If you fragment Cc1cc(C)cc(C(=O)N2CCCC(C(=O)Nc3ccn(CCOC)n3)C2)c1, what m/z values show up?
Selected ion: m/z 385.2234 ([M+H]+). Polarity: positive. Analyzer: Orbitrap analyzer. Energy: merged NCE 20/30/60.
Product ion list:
    79.0539 : 4
    105.0695 : 21
    123.0800 : 21
    133.0644 : 100
    164.0315 : 3
    216.1384 : 10
    244.1332 : 70
    385.2234 : 24
